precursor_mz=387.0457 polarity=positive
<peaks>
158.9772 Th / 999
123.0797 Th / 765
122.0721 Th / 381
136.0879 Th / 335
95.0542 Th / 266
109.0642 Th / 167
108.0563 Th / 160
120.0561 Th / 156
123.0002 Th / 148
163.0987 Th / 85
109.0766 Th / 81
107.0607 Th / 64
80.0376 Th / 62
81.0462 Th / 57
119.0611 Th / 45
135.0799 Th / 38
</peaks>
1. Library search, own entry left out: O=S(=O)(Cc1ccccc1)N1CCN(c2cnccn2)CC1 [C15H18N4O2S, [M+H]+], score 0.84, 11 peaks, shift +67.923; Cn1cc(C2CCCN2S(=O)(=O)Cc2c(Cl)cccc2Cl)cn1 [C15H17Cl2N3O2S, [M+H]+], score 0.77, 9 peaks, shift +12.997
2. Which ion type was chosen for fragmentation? [M+H]+
3. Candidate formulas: C15H16Cl2N4O2S (+3.4 ppm), C15H15ClF4O3S (+4.6 ppm), C16H8ClF5N4 (+6.9 ppm); 226 CHNOPSFCl formulas within 10 ppm
4. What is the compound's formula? C15H16Cl2N4O2S
5. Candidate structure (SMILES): O=S(=O)(Cc1c(Cl)cccc1Cl)N1CCN(c2cnccn2)CC1
6. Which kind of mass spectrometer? Bruker timsTOF Pro 2
7. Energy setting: 60 eV
8. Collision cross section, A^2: 179.3
